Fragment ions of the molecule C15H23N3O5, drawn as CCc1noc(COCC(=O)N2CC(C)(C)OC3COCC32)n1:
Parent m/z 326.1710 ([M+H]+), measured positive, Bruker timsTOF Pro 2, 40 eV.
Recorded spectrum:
[[98.098, 1000] = C6H12N+; [214.108, 917] = C10H16NO4+; [170.118, 559] = C9H16NO2+; [126.092, 454] = C7H12NO+; [228.124, 357] = C11H18NO4+; [83.061, 240] = C4H7N2+; [111.056, 226] = C5H7N2O+; [141.066, 153] = C6H9N2O2+; [81.071, 153] = C6H9+; [326.172, 138] = C15H24N3O5+; [110.097, 127] = C7H12N+; [82.066, 100] = C5H8N+; [96.082, 76] = C6H10N+; [156.103, 74] = C8H14NO2+; [108.081, 72] = C7H10N+; [140.108, 62] = C8H14NO+]
